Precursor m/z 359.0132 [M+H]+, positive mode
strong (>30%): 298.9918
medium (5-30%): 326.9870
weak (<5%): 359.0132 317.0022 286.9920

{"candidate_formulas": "C14H9F3N2O2S2 (+0.5 ppm), C11H17Cl2N2O3PS (-4.3 ppm), C19H6F4OS (-4.5 ppm), C10H9ClF6O5 (+4.6 ppm), C12HClF2N10 (+4.7 ppm); 83 CHNOPSFCl formulas within 5 ppm", "formula": "C14H9F3N2O2S2", "fragments": "326.9870 C13H6F3N2OS2+, 298.9918 C12H6F3N2S2+", "groups": "ester; methoxy; nitrile; thioether; pyridine; thiophene; trifluoromethyl", "smiles": "COC(=O)c1cc(C(F)(F)F)nc(SCc2cccs2)c1C#N", "instrument": "Orbitrap ID-X", "collision_energy": "NCE 30%"}
